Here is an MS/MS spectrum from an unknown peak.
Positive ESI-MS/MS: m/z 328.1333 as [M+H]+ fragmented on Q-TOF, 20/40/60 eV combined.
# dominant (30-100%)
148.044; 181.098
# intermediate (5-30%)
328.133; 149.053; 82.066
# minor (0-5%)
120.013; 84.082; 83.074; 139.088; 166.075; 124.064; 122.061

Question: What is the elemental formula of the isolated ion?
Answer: C14H22N3O4S+
Question: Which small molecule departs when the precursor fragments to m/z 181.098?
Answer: C5H9NO2S
Question: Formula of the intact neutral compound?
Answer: C14H21N3O4S
Question: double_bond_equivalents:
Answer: 6
Question: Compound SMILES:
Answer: COc1ccc(N(C)C(=O)CC2CS(=O)(=O)CCN2C)cn1
